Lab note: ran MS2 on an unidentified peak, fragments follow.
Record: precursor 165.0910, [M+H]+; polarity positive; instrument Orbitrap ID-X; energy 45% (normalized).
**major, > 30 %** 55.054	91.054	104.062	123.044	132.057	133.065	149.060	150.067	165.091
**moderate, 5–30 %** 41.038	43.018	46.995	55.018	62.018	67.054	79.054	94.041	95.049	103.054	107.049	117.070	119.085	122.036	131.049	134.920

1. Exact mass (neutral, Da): 164.0837
2. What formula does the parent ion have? C10H13O2+
3. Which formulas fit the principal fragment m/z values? 150.067 C9H10O2+; 149.060 C9H9O2+; 133.065 C9H9O+; 132.057 C9H8O+; 131.049 C9H7O+; 123.044 C7H7O2+; 104.062 C8H8+; 91.054 C7H7+
4. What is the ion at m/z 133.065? C9H9O+
5. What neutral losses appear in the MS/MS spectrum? CH3 (a methyl radical) to 150.067; C3H6 (propene) to 123.044; C3H6O2 (C3H6O2 (methyl acetate or propionic acid)) to 91.054
6. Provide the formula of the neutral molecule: C10H12O2
7. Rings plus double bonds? 5
8. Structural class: Tropones / Tropolones
9. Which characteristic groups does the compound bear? phenol
10. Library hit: hinokitiol
11. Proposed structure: CC(C)c1cccc(O)c(=O)c1
12. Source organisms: Thujopsis dolabrata, Thuja plicata, Chamaecyparis obtusa, among others
